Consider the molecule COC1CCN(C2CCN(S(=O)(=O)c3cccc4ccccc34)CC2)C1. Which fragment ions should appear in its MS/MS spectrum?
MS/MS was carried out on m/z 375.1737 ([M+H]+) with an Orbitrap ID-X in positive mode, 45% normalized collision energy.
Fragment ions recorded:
big peaks [>30%]:
220.043,191.016,155.060,145.065
mid-size peaks [5-30%]:
82.065,375.173,102.091,70.065
